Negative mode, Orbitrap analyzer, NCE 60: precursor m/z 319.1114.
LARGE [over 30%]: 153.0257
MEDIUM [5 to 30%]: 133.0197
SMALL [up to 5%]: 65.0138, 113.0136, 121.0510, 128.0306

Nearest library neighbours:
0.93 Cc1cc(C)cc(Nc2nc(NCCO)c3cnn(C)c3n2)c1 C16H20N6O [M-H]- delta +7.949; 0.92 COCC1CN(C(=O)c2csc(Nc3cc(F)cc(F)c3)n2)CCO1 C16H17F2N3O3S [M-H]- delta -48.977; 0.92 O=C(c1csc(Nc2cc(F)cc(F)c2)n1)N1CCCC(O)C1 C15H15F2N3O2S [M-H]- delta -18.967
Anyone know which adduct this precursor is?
[M-H]-
Which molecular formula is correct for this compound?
C14H14F2N6O
Fragment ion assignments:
128.0306 C6H4F2N-
Any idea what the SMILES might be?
Cn1ncc2c(NCCO)nc(Nc3ccc(F)c(F)c3)nc21
